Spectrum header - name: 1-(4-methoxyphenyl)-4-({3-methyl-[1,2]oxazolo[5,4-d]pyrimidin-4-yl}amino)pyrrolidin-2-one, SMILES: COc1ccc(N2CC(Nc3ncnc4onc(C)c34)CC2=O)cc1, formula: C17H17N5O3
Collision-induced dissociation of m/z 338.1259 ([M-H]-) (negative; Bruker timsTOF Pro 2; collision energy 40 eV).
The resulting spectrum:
strong (>30%): 106.041 [C5H4N3-] 149.047 [C6H5N4O-]
medium (5-30%): 94.041 [C4H4N3-] 121.040 122.036 [C5H4N3O-]
weak (<5%): 107.039 173.047 [C8H5N4O-]
CCS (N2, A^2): 185.8
